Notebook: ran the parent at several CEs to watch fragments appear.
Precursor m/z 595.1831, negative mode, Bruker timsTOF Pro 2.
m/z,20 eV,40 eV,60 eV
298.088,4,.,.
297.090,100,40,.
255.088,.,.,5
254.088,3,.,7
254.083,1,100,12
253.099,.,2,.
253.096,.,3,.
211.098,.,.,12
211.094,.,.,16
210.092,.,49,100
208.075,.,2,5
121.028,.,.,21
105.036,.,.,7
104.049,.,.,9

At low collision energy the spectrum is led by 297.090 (C16H13N2O4-); at high energy, 210.092 (C14H12NO-) takes over.
1. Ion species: [2M-H]-
2. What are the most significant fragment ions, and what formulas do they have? 297.090 C16H13N2O4-; 254.083 C15H12NO3-; 210.092 C14H12NO-; 121.028 C7H5O2-
3. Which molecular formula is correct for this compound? C16H14N2O4
4. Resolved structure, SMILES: NC(=O)C(NC(=O)c1ccc(C(=O)O)cc1)c1ccccc1
